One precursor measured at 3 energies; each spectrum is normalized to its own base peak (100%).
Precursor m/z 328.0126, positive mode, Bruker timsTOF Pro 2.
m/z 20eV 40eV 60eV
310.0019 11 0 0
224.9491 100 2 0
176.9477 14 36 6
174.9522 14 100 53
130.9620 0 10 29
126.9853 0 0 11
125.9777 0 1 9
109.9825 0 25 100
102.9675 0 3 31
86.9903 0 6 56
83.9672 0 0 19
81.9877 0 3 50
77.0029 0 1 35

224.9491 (C6H3F2O3S2+) is most intense at low collision energy but is overtaken by 109.9825 (C5H2OS+) at high collision energy.
Question: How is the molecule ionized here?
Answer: [M+H]+
Question: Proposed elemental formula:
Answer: C10H11F2NO5S2
Question: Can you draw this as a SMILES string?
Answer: O=C(O)CCCNC(=O)c1sccc1S(=O)(=O)C(F)F
Question: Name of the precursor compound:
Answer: 4-[(3-difluoromethanesulfonylthiophen-2-yl)formamido]butanoic acid
